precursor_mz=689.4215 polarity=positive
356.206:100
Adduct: [2M+Na]+
Formula: C17H27N5O2
Instrument: Bruker timsTOF Pro 2
Collision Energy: 20 eV
Ccs: 269.4
